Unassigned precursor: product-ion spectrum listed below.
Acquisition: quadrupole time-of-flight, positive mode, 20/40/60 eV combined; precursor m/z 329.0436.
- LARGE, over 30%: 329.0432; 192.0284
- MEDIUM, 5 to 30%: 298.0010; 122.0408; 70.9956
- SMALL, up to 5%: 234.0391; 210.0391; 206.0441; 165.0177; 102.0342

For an [M+H]+ ion, the uncharged species has mass 329.0436 - 1.0073 = 328.0363 Da.
Candidates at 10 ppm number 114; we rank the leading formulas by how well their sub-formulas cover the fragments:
C12H12N2O7S -0.6 ppm, 100%
C13H11ClF2N4S +0.7 ppm, 100%
C10H6F2N6O5 -1.4 ppm, 100%
C13H13FN2O3S2 +3.5 ppm, 100%
Fragment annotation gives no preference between C13H13FN2O3S2 and C12H12N2O7S; C13H13FN2O3S2 is the formula (+3.5 ppm, RDBE 8).
Going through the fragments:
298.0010 C12H9FNO3S2+, loss of methylamine (CH5N)
192.0284 C10H7FNS+, loss of C3H7NO3S
The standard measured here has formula C13H13FN2O3S2 and structure CNC(=O)CS(=O)(=O)Cc1csc(-c2ccccc2F)n1.
